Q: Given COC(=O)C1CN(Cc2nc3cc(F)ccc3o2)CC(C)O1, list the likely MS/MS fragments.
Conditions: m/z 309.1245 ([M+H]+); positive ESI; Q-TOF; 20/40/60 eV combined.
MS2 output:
mass/charge  Intensity
84.0813      4
86.0606      3
112.0760     11
144.1023     5
172.0974     100
249.1040     3
309.1249     18
Ion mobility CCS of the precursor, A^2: 171.2
